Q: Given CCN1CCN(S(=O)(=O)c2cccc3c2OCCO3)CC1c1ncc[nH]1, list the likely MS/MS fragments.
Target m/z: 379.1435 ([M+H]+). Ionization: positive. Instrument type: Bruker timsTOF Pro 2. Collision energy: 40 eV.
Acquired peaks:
m/e: 111.0921,112.0996,83.0610,96.0690,311.1069,97.0767,69.0454
intensity: 1.00,0.19,0.06,0.06,0.05,0.03,0.02
assignment: C6H11N2+,C6H12N2+,C4H7N2+,C5H8N2+,C14H19N2O4S+,C5H9N2+,C3H5N2+
